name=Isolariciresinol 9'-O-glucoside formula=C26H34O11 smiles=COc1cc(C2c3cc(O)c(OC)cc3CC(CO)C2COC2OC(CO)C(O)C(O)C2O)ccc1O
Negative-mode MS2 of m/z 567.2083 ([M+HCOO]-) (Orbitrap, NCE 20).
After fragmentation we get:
89.0245	3
101.0245	3
329.1384	8
359.1484	26
521.2015	100
